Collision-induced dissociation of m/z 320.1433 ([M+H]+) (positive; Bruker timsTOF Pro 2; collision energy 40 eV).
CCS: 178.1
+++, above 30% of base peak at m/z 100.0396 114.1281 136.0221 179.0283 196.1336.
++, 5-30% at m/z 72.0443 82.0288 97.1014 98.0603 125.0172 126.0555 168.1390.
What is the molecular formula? C16H21N3O2S
Structure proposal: CC1CCCC(C)N1C(=O)CCc1nc(-c2ccsc2)no1
